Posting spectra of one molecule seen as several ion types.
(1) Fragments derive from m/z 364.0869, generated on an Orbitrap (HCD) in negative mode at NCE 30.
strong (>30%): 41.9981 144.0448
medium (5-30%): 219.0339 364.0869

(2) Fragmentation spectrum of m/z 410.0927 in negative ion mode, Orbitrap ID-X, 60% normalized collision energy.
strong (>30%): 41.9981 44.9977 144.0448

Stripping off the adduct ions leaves 365.0942 from 364.0869 as [M-H]-, 365.0945 from 410.0927 as [M+HCOO]-.
Formula	C18H15N5O2S
Fragments	from the [M+HCOO]- precursor, 41.9981 CNO-
Smiles	O=C(Cc1csc(-c2ncccn2)n1)NCc1ccc2c(c1)CC(=O)N2
